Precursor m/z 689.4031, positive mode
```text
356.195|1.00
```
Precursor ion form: [2M+Na]+. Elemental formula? C18H27N3O3. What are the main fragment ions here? 356.195 C18H27N3NaO3+. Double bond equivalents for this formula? 7. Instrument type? Bruker timsTOF Pro 2. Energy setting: 20 eV. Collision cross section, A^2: 266.8.
